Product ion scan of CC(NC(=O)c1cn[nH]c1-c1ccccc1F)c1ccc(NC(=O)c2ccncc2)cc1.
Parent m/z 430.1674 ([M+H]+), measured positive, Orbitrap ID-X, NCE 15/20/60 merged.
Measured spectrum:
**intense [over 30%]** 106.028 [C6H4NO+] 121.064 225.102 [C14H13N2O+]
**moderate [5 to 30%]** 78.033 [C5H4N+] 93.069 189.046 [C10H6FN2O+]
**faint [up to 5%]** 79.041 91.054 [C7H7+] 96.044 103.054 [C8H7+] 105.044 [C6H5N2+] 206.072 [C10H9FN3O+]
